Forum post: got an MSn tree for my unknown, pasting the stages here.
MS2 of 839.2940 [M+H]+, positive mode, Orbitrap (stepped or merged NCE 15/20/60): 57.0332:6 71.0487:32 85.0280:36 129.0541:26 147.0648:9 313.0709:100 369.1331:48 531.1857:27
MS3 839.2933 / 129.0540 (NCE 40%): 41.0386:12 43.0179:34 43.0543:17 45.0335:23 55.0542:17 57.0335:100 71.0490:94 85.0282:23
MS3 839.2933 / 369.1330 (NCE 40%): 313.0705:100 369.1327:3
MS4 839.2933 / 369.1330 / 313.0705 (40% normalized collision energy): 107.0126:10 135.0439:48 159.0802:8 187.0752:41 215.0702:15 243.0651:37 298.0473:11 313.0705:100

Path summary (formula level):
C39H51O20+, minus C33H42O17 gives C6H9O3+
C39H51O20+, minus C18H30O14 gives C21H21O6+, minus C4H8 gives C17H13O6+
Question: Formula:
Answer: C39H50O20
Question: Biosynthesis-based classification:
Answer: Shikimates and Phenylpropanoids > Flavonoids > Flavonols
Question: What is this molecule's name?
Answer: Epimedin A
Question: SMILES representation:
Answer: COc1ccc(-c2oc3c(CC=C(C)C)c(OC4OC(CO)C(O)C(O)C4O)cc(O)c3c(=O)c2OC2OC(C)C(O)C(O)C2OC2OC(CO)C(O)C(O)C2O)cc1
